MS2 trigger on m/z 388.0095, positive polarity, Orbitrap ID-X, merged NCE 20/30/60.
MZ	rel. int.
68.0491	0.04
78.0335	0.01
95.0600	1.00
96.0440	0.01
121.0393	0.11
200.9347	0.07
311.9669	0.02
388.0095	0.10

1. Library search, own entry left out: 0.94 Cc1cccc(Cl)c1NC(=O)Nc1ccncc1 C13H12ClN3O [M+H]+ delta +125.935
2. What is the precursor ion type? [M+H]+
3. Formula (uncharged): C17H11BrFN3O2
4. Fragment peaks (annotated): 200.9347 C7H3BrFO+, 121.0393 C6H5N2O+, 95.0600 C5H7N2+
5. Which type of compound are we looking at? Carbonyl compounds
6. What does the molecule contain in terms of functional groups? amide, ketone, benzene ring, pyridine, aryl fluoride, aryl bromide
7. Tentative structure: Fc1cccc(Br)c1C(=O)c1c[nH]c(C(=O)Nc2cccnc2)c1
8. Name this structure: ERK5-IN-2
